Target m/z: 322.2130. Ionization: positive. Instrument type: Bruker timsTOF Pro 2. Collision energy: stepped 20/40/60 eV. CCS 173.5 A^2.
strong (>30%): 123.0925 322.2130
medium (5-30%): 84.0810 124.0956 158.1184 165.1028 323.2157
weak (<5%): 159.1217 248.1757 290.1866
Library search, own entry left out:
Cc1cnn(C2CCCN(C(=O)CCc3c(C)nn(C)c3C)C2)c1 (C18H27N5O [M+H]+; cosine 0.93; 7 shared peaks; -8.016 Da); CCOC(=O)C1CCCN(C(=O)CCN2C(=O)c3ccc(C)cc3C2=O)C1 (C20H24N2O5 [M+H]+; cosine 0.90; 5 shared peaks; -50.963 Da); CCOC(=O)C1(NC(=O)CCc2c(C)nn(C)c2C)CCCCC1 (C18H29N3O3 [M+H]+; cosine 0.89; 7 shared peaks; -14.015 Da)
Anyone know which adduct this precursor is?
[M+H]+
Provide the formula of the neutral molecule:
C17H27N3O3
Major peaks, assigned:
165.1028 C9H13N2O+; 158.1184 C8H16NO2+; 123.0925 C7H11N2+; 84.0810 C5H10N+
Identify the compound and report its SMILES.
Cc1nn(C)c(C)c1CCC(=O)N1CCCCC1CC(=O)OC
